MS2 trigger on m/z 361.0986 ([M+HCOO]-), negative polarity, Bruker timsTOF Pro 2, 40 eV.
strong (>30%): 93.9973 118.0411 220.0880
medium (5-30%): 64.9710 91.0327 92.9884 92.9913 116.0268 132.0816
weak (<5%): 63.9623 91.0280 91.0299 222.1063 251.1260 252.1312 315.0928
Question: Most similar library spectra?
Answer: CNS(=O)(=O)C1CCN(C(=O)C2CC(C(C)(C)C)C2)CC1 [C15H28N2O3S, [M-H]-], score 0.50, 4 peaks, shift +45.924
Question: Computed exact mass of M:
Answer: 316.0994
Question: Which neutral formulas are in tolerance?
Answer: C7H18ClFN8OS (+2.3 ppm), C15H16N4O2S (+3.2 ppm), C8H16F3N6O2P (-6.5 ppm), C10H16F4N4OS (+7.3 ppm), C14H21Cl2F3 (+10.0 ppm); 61 CHNOPSFCl formulas within 10 ppm
Question: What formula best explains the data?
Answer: C15H16N4O2S
Question: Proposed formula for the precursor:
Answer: C16H17N4O4S-
Question: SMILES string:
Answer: CNS(=O)(=O)Cc1ccc(CNc2ccc(C#N)cn2)cc1
